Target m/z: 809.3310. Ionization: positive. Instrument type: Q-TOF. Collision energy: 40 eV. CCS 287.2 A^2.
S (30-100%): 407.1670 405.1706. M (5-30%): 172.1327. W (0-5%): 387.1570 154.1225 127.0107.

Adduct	[2M+H]+
Formula	C20H25ClN4O3
Smiles	CC1(C)CN(C(=O)Nc2cnn(Cc3ccc(Cl)cc3)c2)CC2(CCOC2)O1
